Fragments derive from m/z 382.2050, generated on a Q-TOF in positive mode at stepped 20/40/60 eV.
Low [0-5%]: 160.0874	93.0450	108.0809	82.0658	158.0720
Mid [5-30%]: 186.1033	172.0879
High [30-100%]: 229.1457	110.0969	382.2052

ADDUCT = [M+H]+
NEUTRAL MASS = 381.1965
FORMULA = C21H24FN5O
SMILES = C1CN(C(C)C(=O)Nc2ccc(C)cc2F)CCC1c1nnc2ccccn12
